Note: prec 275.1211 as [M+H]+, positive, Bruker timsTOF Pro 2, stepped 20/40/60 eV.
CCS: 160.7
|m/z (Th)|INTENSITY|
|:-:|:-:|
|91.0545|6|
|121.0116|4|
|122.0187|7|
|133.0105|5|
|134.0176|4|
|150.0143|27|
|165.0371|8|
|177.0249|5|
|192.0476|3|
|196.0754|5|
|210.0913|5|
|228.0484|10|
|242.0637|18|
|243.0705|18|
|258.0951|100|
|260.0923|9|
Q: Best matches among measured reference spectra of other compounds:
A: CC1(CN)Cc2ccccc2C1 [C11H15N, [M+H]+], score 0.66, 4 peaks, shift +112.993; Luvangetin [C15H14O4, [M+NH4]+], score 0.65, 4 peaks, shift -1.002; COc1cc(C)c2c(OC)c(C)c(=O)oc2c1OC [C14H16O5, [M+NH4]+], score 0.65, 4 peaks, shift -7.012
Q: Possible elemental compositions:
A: C15H18N2OS (-0.6 ppm), C14H20ClFO2 (+0.9 ppm), C10H18F4N2S (+4.2 ppm), C7H14F4N6O (-9.8 ppm), C7H19FN4O4S (+9.9 ppm); 27 CHNOPSFCl formulas within 10 ppm
Q: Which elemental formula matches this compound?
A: C15H18N2OS
Q: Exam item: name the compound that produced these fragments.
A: 1-[4-(2-methoxyphenyl)-1,3-thiazol-2-yl]cyclopentan-1-amine
Q: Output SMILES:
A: O(C)c1ccccc1-c1csc(C2(N)CCCC2)n1
